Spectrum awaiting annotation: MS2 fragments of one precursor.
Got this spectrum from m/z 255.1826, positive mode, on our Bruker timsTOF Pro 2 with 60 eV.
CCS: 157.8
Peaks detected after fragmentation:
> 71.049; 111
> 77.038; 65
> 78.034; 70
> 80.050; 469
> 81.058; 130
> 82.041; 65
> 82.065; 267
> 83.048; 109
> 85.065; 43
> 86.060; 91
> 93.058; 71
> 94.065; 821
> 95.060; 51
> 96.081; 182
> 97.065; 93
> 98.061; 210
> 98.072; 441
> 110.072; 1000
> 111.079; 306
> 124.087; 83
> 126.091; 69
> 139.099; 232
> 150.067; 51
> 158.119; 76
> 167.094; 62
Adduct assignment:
[M+H]+
Formula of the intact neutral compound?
C12H22N4O2
Propose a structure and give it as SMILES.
C1(COC)CC(OC)CN1Cc1n[nH]c(CC)n1
What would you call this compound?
5-ethyl-3-{[(2S,4S)-4-methoxy-2-(methoxymethyl)pyrrolidin-1-yl]methyl}-1H-1,2,4-triazole
